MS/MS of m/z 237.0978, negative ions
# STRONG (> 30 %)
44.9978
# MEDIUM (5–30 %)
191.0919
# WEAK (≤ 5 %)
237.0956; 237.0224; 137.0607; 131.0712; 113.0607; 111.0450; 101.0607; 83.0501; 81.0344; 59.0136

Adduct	[M+HCOO]-
Formula	C8H16O5
Fragments	191.0919 C8H15O5-; 59.0136 C2H3O2-
Class	Carbohydrates and carbohydrate conjugates
Smiles	CC(O)CC1OCC(O)C(O)C1O
Name	Pro-xylane
Instrument	Orbitrap ID-X, MSn scans merged into one pseudo-MS2
Collision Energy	NCE 15/20/40/60 merged
